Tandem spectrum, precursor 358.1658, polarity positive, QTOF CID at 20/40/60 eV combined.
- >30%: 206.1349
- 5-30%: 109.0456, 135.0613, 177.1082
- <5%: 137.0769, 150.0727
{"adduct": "[M+H]+", "formula": "C16H19F4N5", "name": "5-{[3-(2-fluorophenyl)-2,2-dimethylpyrrolidin-1-yl]methyl}-1-(2,2,2-trifluoroethyl)-1H-1,2,3,4-tetrazole", "smiles": "CC1(C)C(c2ccccc2F)CCN1Cc1nnnn1CC(F)(F)F"}
